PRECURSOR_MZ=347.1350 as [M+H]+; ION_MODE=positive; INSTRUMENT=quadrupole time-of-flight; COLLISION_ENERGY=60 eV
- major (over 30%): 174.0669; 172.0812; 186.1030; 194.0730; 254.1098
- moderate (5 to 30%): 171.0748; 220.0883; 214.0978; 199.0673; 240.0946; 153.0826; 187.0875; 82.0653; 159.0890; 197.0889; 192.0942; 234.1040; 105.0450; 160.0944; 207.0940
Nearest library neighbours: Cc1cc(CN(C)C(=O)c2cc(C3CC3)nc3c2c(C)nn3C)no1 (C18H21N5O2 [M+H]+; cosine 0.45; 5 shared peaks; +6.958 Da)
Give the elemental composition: C14H20F2N4O2S
For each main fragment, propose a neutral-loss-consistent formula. 254.1098 C12H14F2N3O+; 220.0883 C11H11FN3O+; 199.0673 C9H9F2N2O+
Rings/DBs: 6
What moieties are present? amide; thioether; imidazole
Best-matching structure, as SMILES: CSCCC(NC(=O)c1c(C(F)F)nc2n1CCCC2)C(N)=O
